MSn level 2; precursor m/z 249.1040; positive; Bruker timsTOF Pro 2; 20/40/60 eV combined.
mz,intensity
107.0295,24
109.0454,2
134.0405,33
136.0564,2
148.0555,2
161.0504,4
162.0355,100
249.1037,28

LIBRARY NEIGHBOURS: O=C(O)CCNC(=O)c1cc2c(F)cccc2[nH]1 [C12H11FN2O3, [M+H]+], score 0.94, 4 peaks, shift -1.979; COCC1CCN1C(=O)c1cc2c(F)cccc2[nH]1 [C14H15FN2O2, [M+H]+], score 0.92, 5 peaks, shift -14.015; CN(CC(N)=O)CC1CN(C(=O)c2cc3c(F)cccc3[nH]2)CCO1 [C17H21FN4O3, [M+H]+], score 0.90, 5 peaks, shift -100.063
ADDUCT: [M+H]+
FORMULA: C13H13FN2O2
PRECURSOR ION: C13H14FN2O2+
FRAGMENTS: 162.0355 C9H5FNO+; 161.0504 C9H6FN2+; 134.0405 C8H5FN+
SMILES: O=C(NC1CCOC1)c1c[nH]c2cc(F)ccc12
